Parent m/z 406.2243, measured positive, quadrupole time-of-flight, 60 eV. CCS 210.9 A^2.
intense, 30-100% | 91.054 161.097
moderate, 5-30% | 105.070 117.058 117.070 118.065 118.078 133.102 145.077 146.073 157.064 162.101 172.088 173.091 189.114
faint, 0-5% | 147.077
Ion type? [M+H]+. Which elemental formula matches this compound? C23H27N5O2. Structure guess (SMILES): CC(NC(=O)CNC(=O)c1ccc(C(C)(C)C)cc1)c1ccc(-n2cncn2)cc1.
